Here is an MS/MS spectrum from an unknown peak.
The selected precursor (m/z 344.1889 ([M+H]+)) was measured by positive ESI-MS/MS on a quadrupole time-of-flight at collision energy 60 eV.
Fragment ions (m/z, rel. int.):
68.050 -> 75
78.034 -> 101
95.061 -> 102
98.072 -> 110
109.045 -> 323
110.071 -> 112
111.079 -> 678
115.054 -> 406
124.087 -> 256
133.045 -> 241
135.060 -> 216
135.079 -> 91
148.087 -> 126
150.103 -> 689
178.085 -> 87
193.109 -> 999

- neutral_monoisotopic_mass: 343.1808
- Looking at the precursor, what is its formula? C18H23FN5O+
- MS2 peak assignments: 193.109 C9H13N4O+; 150.103 C8H12N3+; 148.087 C8H10N3+; 135.060 C9H8F+; 133.045 C9H6F+; 124.087 C6H10N3+; 115.054 C9H7+; 109.045 C7H6F+
- Which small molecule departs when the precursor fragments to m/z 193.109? C9H10FN
- Give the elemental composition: C18H22FN5O
- Functional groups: urea; benzene ring; aryl fluoride
- Assigned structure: Fc1cccc(C2CC2NC(=O)NC2CCc3nc(CC)nn3C2)c1
